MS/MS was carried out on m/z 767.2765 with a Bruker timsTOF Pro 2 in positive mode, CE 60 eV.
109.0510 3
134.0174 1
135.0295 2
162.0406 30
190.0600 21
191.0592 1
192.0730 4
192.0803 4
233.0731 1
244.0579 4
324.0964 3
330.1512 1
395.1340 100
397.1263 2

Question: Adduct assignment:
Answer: [2M+Na]+
Question: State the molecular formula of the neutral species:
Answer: C18H20N4O5
Question: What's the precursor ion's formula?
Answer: C36H40N8NaO10+
Question: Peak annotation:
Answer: 190.0600 C9H8N3O2+
Question: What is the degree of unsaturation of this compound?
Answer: 11
Question: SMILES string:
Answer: CCOc1cc(C#N)ccc1OCC(=O)N(C)CC(=O)Nc1cc(C)on1
